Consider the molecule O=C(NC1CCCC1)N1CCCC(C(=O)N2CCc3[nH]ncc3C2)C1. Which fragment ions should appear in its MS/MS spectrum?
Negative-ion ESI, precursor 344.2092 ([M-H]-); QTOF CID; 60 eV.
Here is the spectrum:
STRONG (above 30% of base peak)	127.089 93.047
MEDIUM (5-30%)	122.072
